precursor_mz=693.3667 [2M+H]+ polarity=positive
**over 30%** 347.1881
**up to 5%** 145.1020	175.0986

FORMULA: C21H22N4O
FRAGMENTS: 347.1881 C21H23N4O+, 145.1020 C11H13+
SMILES: O=C(Nc1cccc(-c2n[nH]c(C)n2)c1)C1(c2ccccc2)CCCC1
INSTRUMENT: Bruker timsTOF Pro 2
COLLISION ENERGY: 20/40/60 eV combined
CCS: 260.3
